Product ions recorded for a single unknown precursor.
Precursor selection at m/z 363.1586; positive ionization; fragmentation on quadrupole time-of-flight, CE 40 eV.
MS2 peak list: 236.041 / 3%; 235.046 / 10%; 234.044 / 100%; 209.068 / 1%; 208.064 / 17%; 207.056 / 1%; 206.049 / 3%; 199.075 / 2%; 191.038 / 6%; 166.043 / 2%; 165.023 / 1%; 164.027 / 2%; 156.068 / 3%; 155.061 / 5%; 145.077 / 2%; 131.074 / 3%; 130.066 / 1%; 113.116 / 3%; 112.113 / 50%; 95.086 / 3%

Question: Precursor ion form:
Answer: [M+H]+
Question: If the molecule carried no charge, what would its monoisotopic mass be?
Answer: 362.1510
Question: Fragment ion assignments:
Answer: 234.044 C11H9ClN3O+, 208.064 C10H11ClN3+, 191.038 C10H8ClN2+, 112.113 C7H14N+
Question: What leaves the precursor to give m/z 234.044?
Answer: C7H15NO
Question: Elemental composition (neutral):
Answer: C18H23ClN4O2
Question: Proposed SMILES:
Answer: Cc1cn(-c2ccccc2Cl)nc1NC(=O)N(CC(C)(C)O)C1CC1
